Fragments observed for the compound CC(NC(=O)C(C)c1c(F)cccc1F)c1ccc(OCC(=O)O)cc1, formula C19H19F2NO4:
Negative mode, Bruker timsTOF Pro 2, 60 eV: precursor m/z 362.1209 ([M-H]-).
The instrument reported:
# peak_mz;norm. int.
93.0349;4
119.0499;100
149.0280;46
164.0514;22
238.0665;2
CCS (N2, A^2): 177.7
